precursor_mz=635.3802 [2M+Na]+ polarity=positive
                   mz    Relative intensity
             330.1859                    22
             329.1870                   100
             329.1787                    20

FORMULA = C17H26N2O3
INSTRUMENT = Bruker timsTOF Pro 2
COLLISION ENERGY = 40 eV
CCS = 243.2
